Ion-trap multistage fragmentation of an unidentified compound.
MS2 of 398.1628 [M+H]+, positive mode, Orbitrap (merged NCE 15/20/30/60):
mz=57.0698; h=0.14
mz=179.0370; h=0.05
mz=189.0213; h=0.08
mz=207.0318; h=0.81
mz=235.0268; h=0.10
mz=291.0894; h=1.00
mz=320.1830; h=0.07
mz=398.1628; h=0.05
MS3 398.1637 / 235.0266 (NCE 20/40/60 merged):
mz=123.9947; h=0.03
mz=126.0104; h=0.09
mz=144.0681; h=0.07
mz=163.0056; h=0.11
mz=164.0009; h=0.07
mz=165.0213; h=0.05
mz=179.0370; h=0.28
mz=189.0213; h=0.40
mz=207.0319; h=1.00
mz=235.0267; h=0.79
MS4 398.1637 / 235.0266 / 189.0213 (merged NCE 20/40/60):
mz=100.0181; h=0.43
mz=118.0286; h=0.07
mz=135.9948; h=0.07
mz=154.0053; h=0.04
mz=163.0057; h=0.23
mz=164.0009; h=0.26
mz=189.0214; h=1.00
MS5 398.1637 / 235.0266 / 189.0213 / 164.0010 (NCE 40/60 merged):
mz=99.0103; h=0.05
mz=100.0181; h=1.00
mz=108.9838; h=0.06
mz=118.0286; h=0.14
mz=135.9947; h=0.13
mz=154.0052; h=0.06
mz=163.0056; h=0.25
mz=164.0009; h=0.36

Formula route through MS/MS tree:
C22H25ClN3O2+, minus C11H17N gives C11H8ClN2O2+, minus CH2O2 gives C10H6ClN2+
- Which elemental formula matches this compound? C22H24ClN3O2
- SMILES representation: Cc1cccc(NC(=O)CCc2nc3cc(Cl)ccc3n(CC(C)C)c2=O)c1
- Library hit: 3-(7-chloro-4-isobutyl-3-oxo-3,4-dihydro-2-quinoxalinyl)-N-(3-methylphenyl)propanamide
